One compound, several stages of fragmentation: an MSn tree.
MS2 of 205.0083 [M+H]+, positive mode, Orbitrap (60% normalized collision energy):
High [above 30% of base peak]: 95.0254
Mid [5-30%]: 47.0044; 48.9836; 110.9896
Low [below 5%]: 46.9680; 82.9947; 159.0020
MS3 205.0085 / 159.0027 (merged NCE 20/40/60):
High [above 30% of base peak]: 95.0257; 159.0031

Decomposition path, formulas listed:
C7H10O3PS+, minus CH2O2 gives C6H8OPS+
formula: C7H9O3PS
smiles: CP(C)(=O)c1csc(C(=O)O)c1
name: 4-(Dimethylphosphoryl)thiophene-2-carboxylic acid
